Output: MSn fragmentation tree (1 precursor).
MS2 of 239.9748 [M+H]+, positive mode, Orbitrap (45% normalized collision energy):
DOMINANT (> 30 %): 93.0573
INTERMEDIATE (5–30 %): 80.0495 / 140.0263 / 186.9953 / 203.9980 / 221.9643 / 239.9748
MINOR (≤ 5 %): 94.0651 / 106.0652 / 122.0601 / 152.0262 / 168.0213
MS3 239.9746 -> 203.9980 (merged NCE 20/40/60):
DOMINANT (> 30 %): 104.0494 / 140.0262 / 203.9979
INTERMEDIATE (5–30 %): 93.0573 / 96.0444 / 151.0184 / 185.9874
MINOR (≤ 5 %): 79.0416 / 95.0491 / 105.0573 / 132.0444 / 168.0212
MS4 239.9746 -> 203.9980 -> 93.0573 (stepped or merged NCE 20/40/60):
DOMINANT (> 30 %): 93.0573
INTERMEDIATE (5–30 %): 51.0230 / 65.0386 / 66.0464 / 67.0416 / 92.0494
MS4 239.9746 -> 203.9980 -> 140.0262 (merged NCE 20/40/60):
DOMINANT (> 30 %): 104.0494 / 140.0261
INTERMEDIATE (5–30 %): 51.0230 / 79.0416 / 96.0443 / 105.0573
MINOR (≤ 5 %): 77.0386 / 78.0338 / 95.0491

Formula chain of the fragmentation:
C8H9Cl3NO+ -(ClH)-> C8H8Cl2NO+ -(C2HCl2O)-> C6H7N+
C8H9Cl3NO+ -(ClH)-> C8H8Cl2NO+ -(CHClO)-> C7H7ClN+
Q: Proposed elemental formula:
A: C8H8Cl3NO
Q: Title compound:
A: PETCM
Q: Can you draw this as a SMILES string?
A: OC(Cc1ccncc1)C(Cl)(Cl)Cl
